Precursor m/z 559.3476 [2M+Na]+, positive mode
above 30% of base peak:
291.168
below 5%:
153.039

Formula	C14H24N2O3
Instrument	Bruker timsTOF Pro 2
Collision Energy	60 eV
Ccs	235.5
